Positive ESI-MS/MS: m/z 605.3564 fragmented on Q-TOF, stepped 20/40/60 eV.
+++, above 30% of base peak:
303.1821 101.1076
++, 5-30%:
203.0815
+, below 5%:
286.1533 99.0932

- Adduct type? [2M+H]+
- Molecular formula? C16H22N4O2
- Top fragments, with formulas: 303.1821 C16H23N4O2+; 286.1533 C16H20N3O2+; 203.0815 C11H11N2O2+; 101.1076 C5H13N2+
- Report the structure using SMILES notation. CC1CNCCN1C(=O)CCCc1ccc2[nH]c(=O)[nH]c2c1
